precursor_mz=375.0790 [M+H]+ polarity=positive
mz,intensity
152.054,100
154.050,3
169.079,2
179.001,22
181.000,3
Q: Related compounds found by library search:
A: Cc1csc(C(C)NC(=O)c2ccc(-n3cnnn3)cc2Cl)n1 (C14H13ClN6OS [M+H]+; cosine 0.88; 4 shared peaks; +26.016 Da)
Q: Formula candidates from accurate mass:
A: C16H15ClN6OS (+0.2 ppm), C15H13F3N2O6 (-2.3 ppm), C12H21F2N2O3PS2 (+4.8 ppm), C15H20FN2O2PS2 (+7.9 ppm), C16H20FO5PS (-9.6 ppm); 174 CHNOPSFCl formulas within 10 ppm
Q: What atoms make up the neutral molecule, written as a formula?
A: C16H15ClN6OS
Q: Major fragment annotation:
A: 152.054 C8H10NS+
Q: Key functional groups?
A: amide; benzene ring; thiazole; aryl chloride
Q: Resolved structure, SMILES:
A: Cc1csc(C2(NC(=O)c3ccc(-n4cnnn4)cc3Cl)CCC2)n1
Q: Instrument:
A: Bruker timsTOF Pro 2
Q: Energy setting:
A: 20 eV
Q: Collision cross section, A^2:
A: 189.8
